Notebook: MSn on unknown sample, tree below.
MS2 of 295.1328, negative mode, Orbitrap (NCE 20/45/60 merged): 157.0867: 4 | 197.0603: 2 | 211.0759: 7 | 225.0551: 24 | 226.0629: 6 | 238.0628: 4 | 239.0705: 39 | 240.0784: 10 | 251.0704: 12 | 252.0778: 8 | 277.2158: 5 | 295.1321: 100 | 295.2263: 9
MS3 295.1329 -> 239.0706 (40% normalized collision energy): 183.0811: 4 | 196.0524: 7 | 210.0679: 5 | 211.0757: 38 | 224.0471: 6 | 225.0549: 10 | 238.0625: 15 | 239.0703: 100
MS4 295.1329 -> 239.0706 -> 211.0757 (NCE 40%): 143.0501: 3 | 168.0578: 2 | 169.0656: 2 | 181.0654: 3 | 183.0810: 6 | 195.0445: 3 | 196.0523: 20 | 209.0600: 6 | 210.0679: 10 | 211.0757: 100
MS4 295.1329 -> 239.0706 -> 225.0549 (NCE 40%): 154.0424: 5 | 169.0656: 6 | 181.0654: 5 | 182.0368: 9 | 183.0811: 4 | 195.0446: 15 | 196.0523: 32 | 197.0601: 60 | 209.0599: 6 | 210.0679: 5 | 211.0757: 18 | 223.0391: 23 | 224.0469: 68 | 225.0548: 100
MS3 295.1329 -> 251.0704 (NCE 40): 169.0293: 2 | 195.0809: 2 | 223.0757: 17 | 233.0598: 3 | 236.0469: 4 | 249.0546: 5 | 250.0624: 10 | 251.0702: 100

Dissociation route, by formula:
C19H19O3- -(C4H8)-> C15H11O3- -(CO)-> C14H11O2-
C19H19O3- -(C4H8)-> C15H11O3- -(CH2)-> C14H9O3-
C19H19O3- -(C3H8)-> C16H11O3-
ADDUCT: [M-H]-
FORMULA: C19H20O3
CLASS: Dibenzofurans
SMILES: CC(C)=CCc1c(O)cc2oc3cc(C)cc(O)c3c2c1C
